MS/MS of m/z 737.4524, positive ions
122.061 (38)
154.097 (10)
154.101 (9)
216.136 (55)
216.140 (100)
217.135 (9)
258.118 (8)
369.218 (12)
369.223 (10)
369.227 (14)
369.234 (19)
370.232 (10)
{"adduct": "[2M+H]+", "formula": "C21H28N4O2", "smiles": "Cc1nn(C)cc1CC(=O)NC1CC2(CCN(C)CC2)Oc2ccccc21", "instrument": "Bruker timsTOF Pro 2", "collision_energy": "60 eV", "ccs": "279.7"}
